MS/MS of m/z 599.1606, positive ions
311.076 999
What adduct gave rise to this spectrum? [2M+Na]+. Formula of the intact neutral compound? C13H12N4O4. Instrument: Bruker timsTOF Pro 2. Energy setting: 20 eV. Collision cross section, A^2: 217.9.
